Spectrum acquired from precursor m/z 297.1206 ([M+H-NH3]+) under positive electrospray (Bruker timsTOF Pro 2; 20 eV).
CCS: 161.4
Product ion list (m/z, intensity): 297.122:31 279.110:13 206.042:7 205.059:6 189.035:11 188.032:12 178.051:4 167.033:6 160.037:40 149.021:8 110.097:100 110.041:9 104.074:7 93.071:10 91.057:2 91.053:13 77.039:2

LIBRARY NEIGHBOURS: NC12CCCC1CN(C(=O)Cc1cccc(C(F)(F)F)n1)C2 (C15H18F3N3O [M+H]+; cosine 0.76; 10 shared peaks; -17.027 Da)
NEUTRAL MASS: 313.1402
CANDIDATE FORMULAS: C9H20FN5O6 (+0.4 ppm), C15H18F3N3O (-1.0 ppm), C11H20N7O2P (-5.5 ppm), C12H20ClN7O (-6.1 ppm), C14H26Cl2FNO (+7.4 ppm); 34 CHNOPSFCl formulas within 10 ppm
FORMULA: C15H18F3N3O
FRAGMENTS: 279.110 C15H14F3N2+, 205.059 C8H8F3N2O+, 188.032 C8H5F3NO+, 160.037 C7H5F3N+, 110.097 C7H12N+, 91.053 C7H7+
NEUTRAL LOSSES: H2O (water) to 279.110
GROUPS: amide, primary amine, pyridine, trifluoromethyl
SMILES: NC1CC(NC(=O)Cc2cccc(C(F)(F)F)n2)C12CCC2
NAME: N-{3-aminospiro[3.3]heptan-1-yl}-2-[6-(trifluoromethyl)pyridin-2-yl]acetamide
